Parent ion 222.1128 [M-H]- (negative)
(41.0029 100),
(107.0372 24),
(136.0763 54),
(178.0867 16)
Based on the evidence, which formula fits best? C12H17NO3
Deduce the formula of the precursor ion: C12H16NO3-
Exam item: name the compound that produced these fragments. Bucetin
Suggested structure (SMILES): CCOc1ccc(NC(=O)CC(C)O)cc1
Instrument: Orbitrap ID-X
Which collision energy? NCE 20%
